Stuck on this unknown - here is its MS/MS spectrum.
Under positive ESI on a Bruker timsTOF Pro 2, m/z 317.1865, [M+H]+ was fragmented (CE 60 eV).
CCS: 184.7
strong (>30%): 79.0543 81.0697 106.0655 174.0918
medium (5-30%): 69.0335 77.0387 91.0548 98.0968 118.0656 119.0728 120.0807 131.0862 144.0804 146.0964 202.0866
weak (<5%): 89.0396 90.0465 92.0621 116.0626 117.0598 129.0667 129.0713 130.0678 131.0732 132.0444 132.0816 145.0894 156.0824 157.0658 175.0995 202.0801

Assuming [M+H]+, subtracting the adduct gives 317.1865 - 1.0073 = 316.1792 Da for the neutral.
Q: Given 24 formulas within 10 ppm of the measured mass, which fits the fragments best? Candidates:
C18H24N2O3 +1.7 ppm, 97%
C16H21FN6 -6.2 ppm, 93%
C11H21FN8O2 +6.6 ppm, 77%
C13H22F2N6O -9.8 ppm, 76%
No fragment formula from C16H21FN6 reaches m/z 202.0866, yet C18H24N2O3 explains it as C12H12NO2+.
C18H24N2O3 accounts for the largest share of fragment intensity and is selected (+1.7 ppm, RDBE 8).
Observed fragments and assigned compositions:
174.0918 C11H12NO+, loss of C7H13NO2
131.0862 C10H11+, loss of C8H14N2O3
106.0655 C7H8N+, loss of C11H17NO3
81.0697 C6H9+, loss of C12H16N2O3
79.0543 C6H7+, loss of C12H18N2O3
Fragment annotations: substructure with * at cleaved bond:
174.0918 *Cc1ccc(N2CCCC2=O)cc1
81.0697 *C1CCC(*)CC1
So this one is N-(4-hydroxycyclohexyl)-2-[4-(2-oxopyrrolidin-1-yl)phenyl]acetamide, C18H24N2O3, with SMILES O=C(Cc1ccc(N2CCCC2=O)cc1)NC1CCC(O)CC1.
